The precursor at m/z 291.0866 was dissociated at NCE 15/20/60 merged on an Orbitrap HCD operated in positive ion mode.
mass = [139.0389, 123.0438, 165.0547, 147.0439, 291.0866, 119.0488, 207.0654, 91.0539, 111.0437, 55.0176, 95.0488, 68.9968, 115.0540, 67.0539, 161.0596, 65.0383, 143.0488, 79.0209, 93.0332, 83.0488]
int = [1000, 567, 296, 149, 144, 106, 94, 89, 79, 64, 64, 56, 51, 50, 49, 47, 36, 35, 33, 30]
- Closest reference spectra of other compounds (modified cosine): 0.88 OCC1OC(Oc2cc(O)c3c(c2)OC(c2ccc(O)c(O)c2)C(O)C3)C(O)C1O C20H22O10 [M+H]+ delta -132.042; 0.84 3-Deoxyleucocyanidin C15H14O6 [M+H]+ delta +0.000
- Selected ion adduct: [M+H]+
- Exact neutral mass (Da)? 290.0790
- Formulas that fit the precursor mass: C15H14O6 (+1.0 ppm), C9H7FN10O (+1.7 ppm), C10H17F3O4S (-2.2 ppm); 26 CHNOPSFCl formulas within 5 ppm
- What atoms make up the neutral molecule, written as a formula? C15H14O6
- How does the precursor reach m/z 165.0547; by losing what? C6H6O3
- Likely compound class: Phenylpropanoids and polyketides > Flavonoids > Flavans
- Biosynthetic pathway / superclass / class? Shikimates and Phenylpropanoids / Flavonoids
- Name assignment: (+)-catechin
- SMILES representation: Oc1cc(O)c2c(c1)OC(c1ccc(O)c(O)c1)C(O)C2
